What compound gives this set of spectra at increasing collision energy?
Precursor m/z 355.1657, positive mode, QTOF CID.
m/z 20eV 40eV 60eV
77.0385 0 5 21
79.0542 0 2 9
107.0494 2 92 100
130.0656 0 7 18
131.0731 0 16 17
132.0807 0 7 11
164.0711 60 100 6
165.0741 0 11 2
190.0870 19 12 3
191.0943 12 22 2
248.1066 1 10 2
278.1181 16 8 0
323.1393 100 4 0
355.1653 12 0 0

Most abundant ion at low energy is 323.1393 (C19H19N2O3+); at high energy it is 107.0494 (C7H7O+).
What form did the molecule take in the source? [M+H]+. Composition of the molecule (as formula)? C20H22N2O4. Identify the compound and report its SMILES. COC(=O)c1cccc2c1CCCN2Cc1cccc(OCC(N)=O)c1.
